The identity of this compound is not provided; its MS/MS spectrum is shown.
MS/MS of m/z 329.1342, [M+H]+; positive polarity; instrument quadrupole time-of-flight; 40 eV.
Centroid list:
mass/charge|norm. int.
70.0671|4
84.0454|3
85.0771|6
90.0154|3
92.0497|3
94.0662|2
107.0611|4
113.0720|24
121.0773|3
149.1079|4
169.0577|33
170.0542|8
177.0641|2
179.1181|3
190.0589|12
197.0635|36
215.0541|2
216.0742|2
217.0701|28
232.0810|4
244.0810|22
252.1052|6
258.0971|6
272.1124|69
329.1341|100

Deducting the [M+H]+ adduct from the precursor gives 329.1342 - 1.0073 = 328.1269 Da.
10 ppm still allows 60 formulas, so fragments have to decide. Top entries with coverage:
C14H20N2O7 -0.4 ppm, 99%
C8H21FN8OS2 +1.7 ppm, 99%
C13H15F3N6O +3.0 ppm, 100%
C15H24N2O2S2 -3.0 ppm, 99%
C15H21FN2O3S +3.8 ppm, 97%
Fragments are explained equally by C13H15F3N6O and C14H20N2O7; identified formula C13H15F3N6O (+3.0 ppm, RDBE 8).
Sub-formulas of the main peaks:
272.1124 C11H13F3N5+, loss of C2H3NO
258.0971 C10H11F3N5+, loss of C3H5NO
252.1052 C11H12F2N5+, loss of C2H4FNO
244.0810 C9H9F3N5+, loss of C4H7NO
217.0701 C8H8F3N4+, loss of C5H8N2O
197.0635 C8H7F2N4+, loss of C5H9FN2O
113.0720 C5H9N2O+, loss of C8H7F3N4
Interpreted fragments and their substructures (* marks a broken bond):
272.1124 *C(C)CN(*)c1nn2c(C(F)(F)F)nnc2c(C)c1C
258.0971 *CN(C*)c1nn2c(C(F)(F)F)nnc2c(C)c1C
217.0701 *c1nn2c(C(F)(F)F)nnc2c(C)c1C
113.0720 *N1CC(=O)NC(C)C1
Annotation: Cc1c(N2CC(=O)NC(C)C2)nn2c(C(F)(F)F)nnc2c1C, C13H15F3N6O
FYI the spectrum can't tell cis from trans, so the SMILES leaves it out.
